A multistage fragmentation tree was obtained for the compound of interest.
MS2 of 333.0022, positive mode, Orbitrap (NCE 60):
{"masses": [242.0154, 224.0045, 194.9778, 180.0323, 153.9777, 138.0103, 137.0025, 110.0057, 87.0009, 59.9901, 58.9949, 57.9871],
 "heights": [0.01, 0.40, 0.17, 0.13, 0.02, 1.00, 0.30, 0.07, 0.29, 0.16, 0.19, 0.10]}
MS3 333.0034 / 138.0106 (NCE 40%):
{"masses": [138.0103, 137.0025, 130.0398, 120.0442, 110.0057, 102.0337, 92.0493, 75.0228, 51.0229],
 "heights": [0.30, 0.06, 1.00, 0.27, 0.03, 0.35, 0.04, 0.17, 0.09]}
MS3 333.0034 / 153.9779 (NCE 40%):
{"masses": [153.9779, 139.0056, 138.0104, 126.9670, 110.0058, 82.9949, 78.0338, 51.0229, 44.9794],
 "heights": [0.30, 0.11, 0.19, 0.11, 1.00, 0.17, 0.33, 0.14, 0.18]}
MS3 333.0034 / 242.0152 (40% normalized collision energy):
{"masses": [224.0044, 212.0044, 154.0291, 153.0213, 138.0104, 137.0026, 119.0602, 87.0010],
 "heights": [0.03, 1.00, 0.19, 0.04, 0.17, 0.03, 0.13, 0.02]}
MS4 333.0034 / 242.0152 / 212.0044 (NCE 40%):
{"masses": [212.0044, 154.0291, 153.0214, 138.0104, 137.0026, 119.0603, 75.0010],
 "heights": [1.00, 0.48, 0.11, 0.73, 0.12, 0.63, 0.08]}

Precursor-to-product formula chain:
C14H10ClN4S2+, minus C8H6ClN3 gives C6H4NS2+
adduct: [M+H]+
formula: C14H9ClN4S2
smiles: Clc1ccccc1-c1nnc2n1N=C(c1cccs1)CS2
